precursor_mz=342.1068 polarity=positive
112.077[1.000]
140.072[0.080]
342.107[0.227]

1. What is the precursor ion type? [M+H]+
2. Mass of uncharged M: 341.0987
3. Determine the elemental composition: C15H14F3N3O3
4. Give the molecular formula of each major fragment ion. 112.077 C6H10NO+
5. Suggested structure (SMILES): c1(C2(C)CCN(C)C2=O)nc(-c2ccc(OC(F)(F)F)cc2)no1
6. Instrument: Bruker timsTOF Pro 2
7. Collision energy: 20 eV
8. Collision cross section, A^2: 177.3
